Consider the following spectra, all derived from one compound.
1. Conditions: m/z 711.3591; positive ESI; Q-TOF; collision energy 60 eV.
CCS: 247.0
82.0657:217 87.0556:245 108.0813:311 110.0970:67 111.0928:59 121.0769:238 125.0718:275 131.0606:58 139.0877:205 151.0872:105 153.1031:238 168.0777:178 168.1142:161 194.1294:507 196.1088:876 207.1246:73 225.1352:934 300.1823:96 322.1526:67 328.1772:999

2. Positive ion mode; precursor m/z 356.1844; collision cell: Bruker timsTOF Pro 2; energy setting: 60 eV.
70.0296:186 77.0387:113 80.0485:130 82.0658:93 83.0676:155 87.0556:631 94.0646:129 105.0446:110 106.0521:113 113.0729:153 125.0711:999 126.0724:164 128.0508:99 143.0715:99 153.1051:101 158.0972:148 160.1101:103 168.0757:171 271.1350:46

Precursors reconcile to 355.1759 from 711.3591 as [2M+H]+; 355.1771 from 356.1844 as [M+H]+.
FORMULA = C17H21N7O2
FRAGMENTS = from the [2M+H]+ precursor, 196.1088 C9H14N3O2+; 194.1294 C10H16N3O+; 125.0718 C6H9N2O+; 108.0813 C7H10N+; 87.0556 C3H7N2O+
SMILES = O=C(Cn1nnc(-c2ccccc2)n1)N1CCC(N2CCNC2=O)CC1
